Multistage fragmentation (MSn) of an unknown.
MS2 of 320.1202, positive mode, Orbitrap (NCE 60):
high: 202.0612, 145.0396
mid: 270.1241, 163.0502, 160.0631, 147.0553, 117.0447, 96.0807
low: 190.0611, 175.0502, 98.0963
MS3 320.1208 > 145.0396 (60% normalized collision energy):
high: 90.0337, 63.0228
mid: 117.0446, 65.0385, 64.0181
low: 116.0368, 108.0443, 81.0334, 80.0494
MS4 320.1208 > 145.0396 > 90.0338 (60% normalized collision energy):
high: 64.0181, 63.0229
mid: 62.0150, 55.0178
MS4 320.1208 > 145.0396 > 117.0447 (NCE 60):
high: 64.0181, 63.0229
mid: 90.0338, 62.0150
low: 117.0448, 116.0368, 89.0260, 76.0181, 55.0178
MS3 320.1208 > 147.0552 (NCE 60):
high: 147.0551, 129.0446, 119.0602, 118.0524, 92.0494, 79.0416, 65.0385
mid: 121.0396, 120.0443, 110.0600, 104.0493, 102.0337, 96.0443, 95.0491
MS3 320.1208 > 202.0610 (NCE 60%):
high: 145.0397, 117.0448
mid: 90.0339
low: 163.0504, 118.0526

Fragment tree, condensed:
C16H16F2N3O2+ -(C8H11F2NO)-> C8H5N2O+ -(C2HNO)-> C6H4N+
C16H16F2N3O2+ -(C8H11F2NO)-> C8H5N2O+ -(CO)-> C7H5N2+
C16H16F2N3O2+ -(C8H9F2NO)-> C8H7N2O+
C16H16F2N3O2+ -(C6H8F2)-> C10H8N3O2+
{"adduct": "[M+H]+", "formula": "C16H15F2N3O2", "smiles": "O=C(c1cc2ccncc2c(=O)[nH]1)N1CCC2(CC1)CC2(F)F"}
